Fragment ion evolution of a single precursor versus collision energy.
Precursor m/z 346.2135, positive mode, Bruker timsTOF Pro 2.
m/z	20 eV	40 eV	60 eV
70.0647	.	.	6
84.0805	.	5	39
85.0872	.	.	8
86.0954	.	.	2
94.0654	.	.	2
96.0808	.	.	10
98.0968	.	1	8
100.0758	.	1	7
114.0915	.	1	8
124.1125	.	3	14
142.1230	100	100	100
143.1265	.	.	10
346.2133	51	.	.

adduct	[M+H]+
fragments	142.1230 C8H16NO+; 124.1125 C8H14N+; 84.0805 C5H10N+
formula	C19H27N3O3
smiles	CC1CN(C(C)C(=O)Nc2ccccc2N2CCCC2=O)CC(C)O1
